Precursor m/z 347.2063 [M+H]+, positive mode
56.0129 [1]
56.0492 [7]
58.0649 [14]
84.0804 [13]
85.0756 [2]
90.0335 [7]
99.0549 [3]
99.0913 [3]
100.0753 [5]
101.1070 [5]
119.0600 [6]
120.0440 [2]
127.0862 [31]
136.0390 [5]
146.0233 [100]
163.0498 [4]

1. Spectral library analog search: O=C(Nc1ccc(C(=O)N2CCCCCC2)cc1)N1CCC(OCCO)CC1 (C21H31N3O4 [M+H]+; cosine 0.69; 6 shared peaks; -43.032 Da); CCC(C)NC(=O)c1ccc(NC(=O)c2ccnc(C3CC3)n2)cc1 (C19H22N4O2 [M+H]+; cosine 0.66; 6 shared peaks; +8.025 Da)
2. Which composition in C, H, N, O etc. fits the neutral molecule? C18H26N4O3
3. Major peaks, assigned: 146.0233 C8H4NO2+, 127.0862 C6H11N2O+, 90.0335 C6H4N+, 84.0804 C5H10N+, 58.0649 C3H8N+
4. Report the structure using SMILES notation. CC(=O)N1CCCN(C(=O)Nc2ccc(C(=O)NC(C)C)cc2)CC1
5. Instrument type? Orbitrap ID-X
6. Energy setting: NCE 60
